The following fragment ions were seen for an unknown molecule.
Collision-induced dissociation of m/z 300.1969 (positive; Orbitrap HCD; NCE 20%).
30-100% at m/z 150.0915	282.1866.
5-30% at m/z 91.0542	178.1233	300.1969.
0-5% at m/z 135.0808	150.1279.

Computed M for [M+H]+: 300.1969 - 1.0073 = 299.1896
Considering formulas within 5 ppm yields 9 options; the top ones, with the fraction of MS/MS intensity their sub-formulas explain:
C16H26FNO3 -0.2 ppm, 100%
C10H27FN5O2P +3.3 ppm, 64%
C19H25NO2 +3.7 ppm, 100%
C9H23F2N7O2 +5.0 ppm, 66%
Tie-break: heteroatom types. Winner C19H25NO2 (+3.7 ppm, RDBE 8); runner-up C16H26FNO3 needs more element kinds.
Fragments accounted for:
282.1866 C19H24NO+, loss of water (H2O)
178.1233 C11H16NO+, loss of C8H10O
150.1279 C10H16N+, loss of C9H10O2
150.0915 C9H12NO+, loss of C10H14O
135.0808 C9H11O+, loss of C10H15NO
91.0542 C7H7+, loss of C12H19NO2; benzyl/tropylium
The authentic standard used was Lopac-N-153, C19H25NO2, SMILES Oc1ccc(C(O)C(C)NC(C)CCc2ccccc2)cc1.
Name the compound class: Benzene and substituted derivatives / Phenylpropanes
